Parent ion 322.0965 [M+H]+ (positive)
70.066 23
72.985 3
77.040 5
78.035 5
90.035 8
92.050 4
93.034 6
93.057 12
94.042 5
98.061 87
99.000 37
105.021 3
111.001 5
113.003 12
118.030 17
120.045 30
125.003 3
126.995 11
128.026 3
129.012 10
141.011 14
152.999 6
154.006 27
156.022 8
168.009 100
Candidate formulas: C15H16ClN3O3 (+3.8 ppm), C10H16FN5O4S (-4.6 ppm), C8H13ClFN9O2 (+8.6 ppm); 64 CHNOPSFCl formulas within 10 ppm. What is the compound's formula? C15H16ClN3O3. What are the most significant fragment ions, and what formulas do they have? 168.009 C10H2NO2+, 99.000 C5H4Cl+, 98.061 C5H8NO+. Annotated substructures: lactam; methoxy; benzene ring; aryl chloride. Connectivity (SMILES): COc1c(Cl)cccc1-c1noc(CC2CCCC(=O)N2)n1. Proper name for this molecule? 6-{[3-(3-chloro-2-methoxyphenyl)-1,2,4-oxadiazol-5-yl]methyl}piperidin-2-one. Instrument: Bruker timsTOF Pro 2. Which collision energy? 60 eV.
